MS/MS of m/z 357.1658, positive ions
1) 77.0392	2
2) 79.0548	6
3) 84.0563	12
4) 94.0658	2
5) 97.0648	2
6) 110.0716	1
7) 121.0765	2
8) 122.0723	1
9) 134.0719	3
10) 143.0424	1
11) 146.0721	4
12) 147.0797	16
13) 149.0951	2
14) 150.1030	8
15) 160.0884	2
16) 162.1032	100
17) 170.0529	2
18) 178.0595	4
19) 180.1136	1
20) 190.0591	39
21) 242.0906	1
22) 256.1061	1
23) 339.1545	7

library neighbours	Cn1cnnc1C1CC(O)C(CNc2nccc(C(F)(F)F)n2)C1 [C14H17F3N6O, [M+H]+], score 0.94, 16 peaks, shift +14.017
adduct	[M+H]+
formula	C15H19F3N6O
fragments	190.0591 C7H7F3N3+; 150.1030 C8H12N3+; 84.0563 C3H6N3+
smiles	Cc1cc(C(F)(F)F)nc(NCC2CC(c3nncn3C)CC2O)n1
instrument	Bruker timsTOF Pro 2
collision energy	40 eV
ccs	182.9
